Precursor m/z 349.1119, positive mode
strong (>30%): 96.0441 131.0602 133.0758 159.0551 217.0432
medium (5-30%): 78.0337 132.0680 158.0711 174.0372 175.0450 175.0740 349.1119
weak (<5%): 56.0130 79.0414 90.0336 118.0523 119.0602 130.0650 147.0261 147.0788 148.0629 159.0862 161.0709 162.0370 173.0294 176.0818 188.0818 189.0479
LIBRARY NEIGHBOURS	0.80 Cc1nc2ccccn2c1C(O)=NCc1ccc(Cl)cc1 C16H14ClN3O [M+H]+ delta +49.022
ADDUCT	[M+H]+
CANDIDATE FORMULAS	C19H16N4OS (+0.4 ppm), C11H12N10O4 (+0.9 ppm), C18H18ClFN2O2 (+1.6 ppm), C9H14F2N10OS (+1.6 ppm), C15H19ClF2N2O3 (-1.7 ppm); 51 CHNOPSFCl formulas within 5 ppm
FORMULA	C19H16N4OS
SMILES	Cc1nc2ccccn2c1C(=O)NCc1cncc(-c2cccs2)c1
INSTRUMENT	Orbitrap ID-X
COLLISION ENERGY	NCE 60%
